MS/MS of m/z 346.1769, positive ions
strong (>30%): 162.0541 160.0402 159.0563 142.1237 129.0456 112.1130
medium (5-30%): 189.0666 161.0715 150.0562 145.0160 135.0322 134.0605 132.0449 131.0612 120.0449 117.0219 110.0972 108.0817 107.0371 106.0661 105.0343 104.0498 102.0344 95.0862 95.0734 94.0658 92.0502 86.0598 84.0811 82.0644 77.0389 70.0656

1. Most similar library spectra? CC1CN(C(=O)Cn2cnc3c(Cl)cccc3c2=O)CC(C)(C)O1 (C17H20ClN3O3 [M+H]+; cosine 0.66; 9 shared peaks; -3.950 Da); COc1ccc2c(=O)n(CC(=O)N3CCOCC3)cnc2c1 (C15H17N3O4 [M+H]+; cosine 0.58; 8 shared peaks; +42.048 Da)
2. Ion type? [M+H]+
3. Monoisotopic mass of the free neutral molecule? 345.1689
4. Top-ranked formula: C18H23N3O4
5. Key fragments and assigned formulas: 160.0402 C9H6NO2+; 159.0563 C9H7N2O+; 142.1237 C8H16NO+; 129.0456 C8H5N2+; 112.1130 C7H14N+
6. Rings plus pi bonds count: 9
7. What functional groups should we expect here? amide, methoxy, benzene ring, morpholine, pyrimidine
8. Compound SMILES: CC1CN(C(=O)Cn2cnc3cccc(OC)c3c2=O)CC(C)(C)O1
9. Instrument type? Bruker timsTOF Pro 2
10. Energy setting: 60 eV
11. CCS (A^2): 186.4
